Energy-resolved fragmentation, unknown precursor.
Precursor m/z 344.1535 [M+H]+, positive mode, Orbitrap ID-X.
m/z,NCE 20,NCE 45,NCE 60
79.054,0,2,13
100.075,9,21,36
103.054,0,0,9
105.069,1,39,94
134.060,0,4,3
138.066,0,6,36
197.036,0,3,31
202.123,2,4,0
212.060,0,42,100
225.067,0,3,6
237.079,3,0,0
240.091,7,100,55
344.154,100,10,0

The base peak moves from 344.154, C17H22N5OS+, at the lowest energy to 212.060, C7H10N5OS+, at the highest.
{"fragments": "240.091 C9H14N5OS+, 212.060 C7H10N5OS+, 105.069 C8H9+, 79.054 C6H7+", "formula": "C17H21N5OS", "smiles": "CCn1c(SCCc2ccccc2)nnc1-c1cn(C)nc1OC"}
